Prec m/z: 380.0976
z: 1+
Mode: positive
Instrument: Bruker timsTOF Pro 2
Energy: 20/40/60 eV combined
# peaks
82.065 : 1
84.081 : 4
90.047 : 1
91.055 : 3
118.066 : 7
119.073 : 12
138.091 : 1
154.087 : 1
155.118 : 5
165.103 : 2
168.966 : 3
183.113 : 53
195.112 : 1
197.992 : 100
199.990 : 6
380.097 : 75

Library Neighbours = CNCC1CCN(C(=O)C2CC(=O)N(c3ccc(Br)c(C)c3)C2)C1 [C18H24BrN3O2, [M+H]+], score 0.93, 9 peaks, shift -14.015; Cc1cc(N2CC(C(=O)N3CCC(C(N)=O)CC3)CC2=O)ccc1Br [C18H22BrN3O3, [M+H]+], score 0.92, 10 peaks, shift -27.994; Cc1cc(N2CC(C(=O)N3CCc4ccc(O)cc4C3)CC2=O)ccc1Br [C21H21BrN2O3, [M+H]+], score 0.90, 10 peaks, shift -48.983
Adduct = [M+H]+
Formula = C17H22BrN3O2
Precursor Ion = C17H23BrN3O2+
Smiles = Cc1cc(N2CC(C(=O)N3CCC(CN)C3)CC2=O)ccc1Br
Name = 4-[3-(aminomethyl)pyrrolidine-1-carbonyl]-1-(4-bromo-3-methylphenyl)pyrrolidin-2-one
